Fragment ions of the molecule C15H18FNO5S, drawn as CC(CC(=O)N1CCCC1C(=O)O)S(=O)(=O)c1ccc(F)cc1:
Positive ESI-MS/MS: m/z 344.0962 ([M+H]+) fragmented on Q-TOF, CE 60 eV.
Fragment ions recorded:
[69.0344,135] C4H5O+|[70.0653,593] C4H8N+|[74.0152,28] C6H2+|[75.0255,38]|[86.0626,21]|[95.0292,300] C6H4F+|[99.0233,80]|[115.0016,690] C5H4FS+|[115.0561,25]|[116.0704,52] C5H10NO2+|[117.0018,23]|[142.9971,1000]|[144.0069,36]|[144.0223,24]
CCS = 173.9
